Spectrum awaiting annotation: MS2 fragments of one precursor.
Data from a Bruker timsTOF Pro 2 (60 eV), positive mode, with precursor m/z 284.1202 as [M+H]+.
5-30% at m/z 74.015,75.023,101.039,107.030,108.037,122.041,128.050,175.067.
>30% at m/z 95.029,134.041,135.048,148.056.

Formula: C16H14FN3O
Smiles: Cc1ccn(Cc2ccn(-c3cccc(F)c3)n2)c(=O)c1
